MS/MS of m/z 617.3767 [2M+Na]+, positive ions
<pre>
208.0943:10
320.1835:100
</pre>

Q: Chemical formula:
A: C16H27NO4
Q: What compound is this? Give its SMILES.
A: CCC(=O)N1CCCCC1C(=O)OC1CCCC(OC)C1
Q: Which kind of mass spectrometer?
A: Bruker timsTOF Pro 2
Q: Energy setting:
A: stepped 20/40/60 eV
Q: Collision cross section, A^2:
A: 238.9
